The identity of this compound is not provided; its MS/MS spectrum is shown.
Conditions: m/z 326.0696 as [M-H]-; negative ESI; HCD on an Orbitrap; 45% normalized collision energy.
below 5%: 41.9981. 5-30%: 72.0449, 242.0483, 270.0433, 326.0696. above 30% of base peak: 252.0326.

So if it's [M-H]-, the molecule itself is 326.0696 + 1.0073 = 327.0769 Da.
33 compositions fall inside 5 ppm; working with C17H14ClN3O2 (-1.8 ppm; RDBE 12).
Interpretation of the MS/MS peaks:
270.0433 C14H9ClN3O-, loss of C3H4O
252.0326 C14H7ClN3-, loss of C3H6O2
242.0483 C13H9ClN3-, loss of C4H4O2
72.0449 C3H6NO-, loss of C14H7ClN2O
Substructures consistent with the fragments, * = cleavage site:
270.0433 *Nc1ccccc1-c1nc2cc(Cl)ccc2[nH]c1=O
72.0449 *NC(=O)CC
Everything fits c1cccc(NC(=O)CC)c1-c1nc2cc(Cl)ccc2[nH]c1=O, a C17H14ClN3O2 molecule.
